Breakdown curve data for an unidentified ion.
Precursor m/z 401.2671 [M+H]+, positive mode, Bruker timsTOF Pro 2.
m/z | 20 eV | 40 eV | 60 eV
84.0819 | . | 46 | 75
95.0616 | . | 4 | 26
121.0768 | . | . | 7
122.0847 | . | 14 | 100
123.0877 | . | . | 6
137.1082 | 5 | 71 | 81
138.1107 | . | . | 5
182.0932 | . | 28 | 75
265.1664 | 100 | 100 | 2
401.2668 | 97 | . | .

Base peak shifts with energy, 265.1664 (C13H21N4O2+) first, then 122.0847 (C7H10N2+) at the top of the ramp.
fragments: 265.1664 C13H21N4O2+, 182.0932 C8H12N3O2+, 137.1082 C8H13N2+, 122.0847 C7H10N2+, 95.0616 C5H7N2+, 84.0819 C5H10N+
formula: C21H32N6O2
smiles: CC(C)(C)c1n[nH]cc1CN1CCCC(n2ncc(N3CCOCC3)cc2=O)C1
